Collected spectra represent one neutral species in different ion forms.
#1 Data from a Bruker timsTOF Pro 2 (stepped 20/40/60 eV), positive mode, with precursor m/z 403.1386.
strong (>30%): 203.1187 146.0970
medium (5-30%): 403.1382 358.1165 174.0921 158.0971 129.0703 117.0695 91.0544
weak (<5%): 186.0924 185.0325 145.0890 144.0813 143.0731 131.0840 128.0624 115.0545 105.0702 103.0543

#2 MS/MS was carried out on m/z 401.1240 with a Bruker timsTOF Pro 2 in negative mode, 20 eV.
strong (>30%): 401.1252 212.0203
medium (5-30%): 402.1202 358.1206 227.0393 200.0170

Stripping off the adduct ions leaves 402.1313 from 403.1386 as [M+H]+; 402.1313 from 401.1240 as [M-H]-.
{"formula": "C20H17F3N4O2", "fragments": "from the [M-H]- precursor, 358.1206 C19H15F3N3O-; 212.0203 C9H3F3N2O-", "smiles": "NC(=O)C1(c2ccccc2)CCN(Cc2nc(-c3cc(F)c(F)c(F)c3)no2)C1", "name": "3-phenyl-1-{[3-(3,4,5-trifluorophenyl)-1,2,4-oxadiazol-5-yl]methyl}pyrrolidine-3-carboxamide"}
